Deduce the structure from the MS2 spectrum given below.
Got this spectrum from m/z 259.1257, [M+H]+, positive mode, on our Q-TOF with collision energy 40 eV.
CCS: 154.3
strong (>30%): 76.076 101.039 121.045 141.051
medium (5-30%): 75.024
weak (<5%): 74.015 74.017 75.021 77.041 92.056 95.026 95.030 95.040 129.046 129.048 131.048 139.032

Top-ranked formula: C12H16F2N2O2
Connectivity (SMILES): O=C(NCCCO)NCCc1cc(F)ccc1F
